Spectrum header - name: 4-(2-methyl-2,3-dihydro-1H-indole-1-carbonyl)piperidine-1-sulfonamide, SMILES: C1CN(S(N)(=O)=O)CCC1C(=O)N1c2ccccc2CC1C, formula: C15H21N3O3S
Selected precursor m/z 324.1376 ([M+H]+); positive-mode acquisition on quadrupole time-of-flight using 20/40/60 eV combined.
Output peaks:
**TALL [30-100%]** 82.0652 [C5H8N+] 84.0809 [C5H10N+] 112.0762 [C6H10NO+] 134.0969 [C9H12N+] 163.0541 191.0492 324.1384 [C15H22N3O3S+]
**MEDIUM [5-30%]** 80.0493 [C5H6N+] 106.0652 [C7H8N+] 109.0070 132.0810 [C9H10N+] 146.0969 [C10H12N+] 193.0458 245.1653 [C15H21N2O+] 307.1120 [C15H19N2O3S+]
**SHORT [0-5%]** 67.0416 [C4H5N+]
Ion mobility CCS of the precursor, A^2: 173.6
